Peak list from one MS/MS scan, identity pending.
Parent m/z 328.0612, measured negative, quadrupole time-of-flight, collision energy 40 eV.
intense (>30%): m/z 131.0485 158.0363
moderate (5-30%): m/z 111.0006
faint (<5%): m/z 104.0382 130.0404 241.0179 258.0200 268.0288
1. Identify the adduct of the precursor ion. [M-H]-
2. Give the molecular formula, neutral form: C15H12ClN5O2
3. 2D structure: c1cc(Cl)cc(C(=O)Nc2ccc(-n3cnnn3)cc2)c1OC
